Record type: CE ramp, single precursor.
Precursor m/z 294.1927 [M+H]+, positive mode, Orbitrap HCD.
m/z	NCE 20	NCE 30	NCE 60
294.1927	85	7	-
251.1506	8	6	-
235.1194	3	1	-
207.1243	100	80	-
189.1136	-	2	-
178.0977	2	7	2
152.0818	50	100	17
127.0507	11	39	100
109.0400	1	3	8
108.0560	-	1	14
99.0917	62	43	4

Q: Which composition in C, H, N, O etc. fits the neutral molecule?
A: C14H23N5O2
Q: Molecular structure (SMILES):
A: CC(C)NC(=O)CN1CCN(C(=O)c2cn(C)cn2)CC1
